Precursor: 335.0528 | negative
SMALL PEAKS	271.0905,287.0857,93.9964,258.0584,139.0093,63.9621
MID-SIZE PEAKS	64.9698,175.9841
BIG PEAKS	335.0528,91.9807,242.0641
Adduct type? [M-H]-. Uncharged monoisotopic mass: 336.0602. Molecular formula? C15H16N2O3S2. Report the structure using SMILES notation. s1cc(S(=O)(=O)NC)cc1C(=O)N1CCc2cccc(C)c21. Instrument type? Orbitrap ID-X. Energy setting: NCE 20.
